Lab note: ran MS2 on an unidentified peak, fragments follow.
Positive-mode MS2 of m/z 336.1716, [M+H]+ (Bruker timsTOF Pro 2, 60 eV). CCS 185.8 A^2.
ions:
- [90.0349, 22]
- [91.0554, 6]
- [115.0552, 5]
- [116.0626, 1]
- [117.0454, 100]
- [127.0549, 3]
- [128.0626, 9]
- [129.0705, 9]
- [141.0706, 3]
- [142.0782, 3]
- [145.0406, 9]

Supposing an [M+H]+ ion, M works out to 336.1716 - 1.0073 = 335.1643 Da.
Elemental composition C20H21N3O2 (+2.8 ppm, RDBE 12), picked from 36 formulas within 10 ppm.
With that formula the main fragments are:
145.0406 C8H5N2O+, loss of C12H17NO
129.0705 C10H9+, loss of C10H13N3O2
128.0626 C10H8+, loss of C10H14N3O2
117.0454 C7H5N2+, loss of C13H17NO2
115.0552 C9H7+, loss of C11H15N3O2
91.0554 C7H7+, loss of C13H15N3O2; benzyl/tropylium
90.0349 C6H4N+, loss of C14H18N2O2
The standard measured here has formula C20H21N3O2 and structure O=C(NCC1(CO)CC(c2ccccc2)C1)c1cc2cccn2cn1.
